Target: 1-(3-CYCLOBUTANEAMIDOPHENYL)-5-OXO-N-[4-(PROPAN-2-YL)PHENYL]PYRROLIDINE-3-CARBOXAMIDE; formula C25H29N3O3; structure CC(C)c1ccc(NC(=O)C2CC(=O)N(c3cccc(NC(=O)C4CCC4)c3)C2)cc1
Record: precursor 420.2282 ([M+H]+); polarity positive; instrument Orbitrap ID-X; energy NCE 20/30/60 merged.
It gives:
203.118 (rel. int. 1.00), 121.076 (rel. int. 0.41), 420.229 (rel. int. 0.27), 175.086 (rel. int. 0.19), 218.118 (rel. int. 0.19), 285.125 (rel. int. 0.16), 55.054 (rel. int. 0.13), 338.188 (rel. int. 0.07), 176.071 (rel. int. 0.06), 203.082 (rel. int. 0.05), 338.149 (rel. int. 0.03), 191.118 (rel. int. 0.03), 164.070 (rel. int. 0.03)
